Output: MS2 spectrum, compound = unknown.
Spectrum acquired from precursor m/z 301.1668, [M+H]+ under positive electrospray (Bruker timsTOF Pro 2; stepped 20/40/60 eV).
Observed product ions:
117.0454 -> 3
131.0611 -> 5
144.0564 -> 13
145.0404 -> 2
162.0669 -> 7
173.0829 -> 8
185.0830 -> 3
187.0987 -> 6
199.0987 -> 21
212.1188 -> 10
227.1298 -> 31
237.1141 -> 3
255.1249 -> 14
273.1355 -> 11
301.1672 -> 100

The [M+H]+ assignment implies a neutral mass of 301.1668 - 1.0073 = 300.1595 Da.
Exam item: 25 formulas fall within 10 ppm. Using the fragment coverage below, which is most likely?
C16H20N4O2 +3.0 ppm, 98%
C12H25FO7 +3.6 ppm, 58%
C8H24N6O4S +5.2 ppm, 50%
C9H17FN10O +8.1 ppm, 75%
C13H21F5N2 -9.9 ppm, 60%
The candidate C16H20N4O2 wins on explained fragment intensity; error +3.0 ppm, RDBE 9.
How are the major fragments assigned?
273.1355 C14H17N4O2+, loss of ethylene (C2H4)
255.1249 C14H15N4O+, loss of ethanol (C2H6O)
227.1298 C13H15N4+, loss of C3H6O2
212.1188 C13H14N3+, loss of C3H7NO2
199.0987 C11H11N4+, loss of C5H10O2
173.0829 C9H9N4+, loss of C7H12O2
144.0564 C8H6N3+, loss of C8H15NO2
Annotation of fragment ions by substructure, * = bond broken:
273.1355 *OC(=O)C1CCCN(c2nc(N)c3ccccc3n2)C1
255.1249 *C(=O)C1CCCN(c2nc(N)c3ccccc3n2)C1
227.1298 *C1CCCN(c2nc(N)c3ccccc3n2)C1
212.1188 *c1nc(N2CCCC(*)C2)nc2ccccc12
Compound: ethyl 1-(4-aminoquinazolin-2-yl)piperidine-3-carboxylate. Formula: C16H20N4O2. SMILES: CCOC(=O)C1CCCN(c2nc(N)c3ccccc3n2)C1.
